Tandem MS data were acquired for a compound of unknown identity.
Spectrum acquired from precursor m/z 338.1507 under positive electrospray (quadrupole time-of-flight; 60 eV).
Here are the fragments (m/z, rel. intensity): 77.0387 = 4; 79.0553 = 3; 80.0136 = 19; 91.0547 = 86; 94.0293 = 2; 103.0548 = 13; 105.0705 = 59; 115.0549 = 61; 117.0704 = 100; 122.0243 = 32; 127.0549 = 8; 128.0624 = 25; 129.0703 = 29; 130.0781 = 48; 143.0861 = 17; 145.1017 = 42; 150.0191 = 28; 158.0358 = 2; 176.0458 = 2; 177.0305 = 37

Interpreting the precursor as [M+H]+ gives M = 338.1507 - 1.0073, i.e. 337.1434 Da.
49 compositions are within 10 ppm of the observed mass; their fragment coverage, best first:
C16H20FN3O4 -1.1 ppm, 100%
C19H19N3O3 +2.3 ppm, 100%
C16H23N3O3S -7.7 ppm, 100%
Tied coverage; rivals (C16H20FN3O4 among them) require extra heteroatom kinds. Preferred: C19H19N3O3, +2.3 ppm, RDBE 12.
With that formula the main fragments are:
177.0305 C8H5N2O3+, loss of C11H15N
145.1017 C11H13+, loss of C8H7N3O3
130.0781 C10H10+, loss of C9H10N3O3
129.0703 C10H9+, loss of C9H11N3O3
128.0624 C10H8+, loss of C9H12N3O3
117.0704 C9H9+, loss of C10H11N3O3
115.0549 C9H7+, loss of C10H13N3O3
105.0705 C8H9+, loss of C11H11N3O3
91.0547 C7H7+, loss of C12H13N3O3; benzyl/tropylium
The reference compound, c1(C(=O)NCC2CCCc3ccccc32)c(C)oc2nc[nH]c(=O)c12, has the formula C19H19N3O3.
